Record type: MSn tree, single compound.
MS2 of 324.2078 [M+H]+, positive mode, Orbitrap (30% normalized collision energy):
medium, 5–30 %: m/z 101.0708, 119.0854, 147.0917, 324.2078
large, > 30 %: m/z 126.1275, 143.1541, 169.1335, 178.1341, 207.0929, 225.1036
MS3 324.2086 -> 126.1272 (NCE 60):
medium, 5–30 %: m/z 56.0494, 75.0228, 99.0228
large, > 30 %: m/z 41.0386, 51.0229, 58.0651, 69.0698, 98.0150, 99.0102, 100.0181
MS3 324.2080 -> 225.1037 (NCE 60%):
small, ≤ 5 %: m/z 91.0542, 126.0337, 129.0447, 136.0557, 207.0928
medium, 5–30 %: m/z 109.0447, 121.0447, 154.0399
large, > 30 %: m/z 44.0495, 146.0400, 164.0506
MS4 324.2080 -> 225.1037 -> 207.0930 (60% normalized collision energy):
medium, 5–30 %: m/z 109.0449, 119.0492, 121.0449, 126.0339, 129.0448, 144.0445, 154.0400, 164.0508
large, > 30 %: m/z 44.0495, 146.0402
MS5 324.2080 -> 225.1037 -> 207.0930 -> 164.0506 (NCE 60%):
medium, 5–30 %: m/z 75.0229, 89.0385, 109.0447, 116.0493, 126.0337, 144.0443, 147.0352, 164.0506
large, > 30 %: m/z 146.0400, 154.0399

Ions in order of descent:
C17H27FN3O2+ -(C9H11FN2O2)-> C8H16N+
C17H27FN3O2+ -(C6H13N)-> C11H14FN2O2+ -(H2O)-> C11H12FN2O+ -(C2H5N)-> C9H7FNO+
{"formula": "C17H26FN3O2", "smiles": "CN(CCNC(=O)NCC(O)c1cccc(F)c1)C1CCCC1"}
